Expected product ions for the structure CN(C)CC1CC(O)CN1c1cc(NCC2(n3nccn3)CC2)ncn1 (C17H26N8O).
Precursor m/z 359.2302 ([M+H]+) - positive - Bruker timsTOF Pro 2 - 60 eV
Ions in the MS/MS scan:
> peak 166.0983 100 <C8H12N3O+>
> peak 193.1091 88 <C9H13N4O+>
> peak 70.0404 80 <C2H4N3+>
> peak 177.0902 34
> peak 122.0717 30 <C6H8N3+>
> peak 217.1084 29 <C11H13N4O+>
> peak 135.0668 25 <C6H7N4+>
> peak 314.1728 21 <C15H20N7O+>
> peak 205.1094 21 <C10H13N4O+>
> peak 175.0984 18 <C9H11N4+>
> peak 256.1300 18 <C12H14N7+>
> peak 148.0870 16 <C8H10N3+>
> peak 245.1402 14 <C13H17N4O+>
> peak 82.0656 13 <C5H8N+>
> peak 232.1200 10 <C11H14N5O+>
> peak 123.0689 10 <C5H7N4+>
CCS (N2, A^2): 192.2
